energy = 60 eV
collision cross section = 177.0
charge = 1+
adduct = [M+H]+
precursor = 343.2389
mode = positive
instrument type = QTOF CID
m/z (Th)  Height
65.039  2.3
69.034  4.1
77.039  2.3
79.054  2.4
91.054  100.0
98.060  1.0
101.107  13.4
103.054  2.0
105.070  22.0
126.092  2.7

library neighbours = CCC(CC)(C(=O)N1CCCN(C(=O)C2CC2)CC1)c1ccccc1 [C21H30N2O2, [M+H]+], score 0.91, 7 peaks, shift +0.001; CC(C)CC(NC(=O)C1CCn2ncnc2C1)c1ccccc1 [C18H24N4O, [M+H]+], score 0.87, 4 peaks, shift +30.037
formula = C21H30N2O2
smiles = C1CCN(C(=O)C2CC2)CCN1C(=O)C(Cc1ccccc1)C(C)C
